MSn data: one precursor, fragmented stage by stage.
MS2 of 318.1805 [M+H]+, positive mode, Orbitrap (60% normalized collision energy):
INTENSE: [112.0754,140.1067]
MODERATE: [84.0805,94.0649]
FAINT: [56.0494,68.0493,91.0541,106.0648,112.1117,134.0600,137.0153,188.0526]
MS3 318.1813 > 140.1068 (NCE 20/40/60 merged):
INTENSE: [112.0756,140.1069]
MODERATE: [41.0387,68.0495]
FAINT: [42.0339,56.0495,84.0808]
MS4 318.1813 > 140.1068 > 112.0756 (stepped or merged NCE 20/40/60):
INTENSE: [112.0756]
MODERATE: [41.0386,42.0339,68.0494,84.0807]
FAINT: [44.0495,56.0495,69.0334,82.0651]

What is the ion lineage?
C17H24N3O3+ -(C9H10N2O2)-> C8H14NO+ -(C2H4)-> C6H10NO+
Provide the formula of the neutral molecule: C17H23N3O3. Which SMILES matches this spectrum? CNC(=O)c1cccc(NC(=O)C2(N3CCOCC3)CCC2)c1.
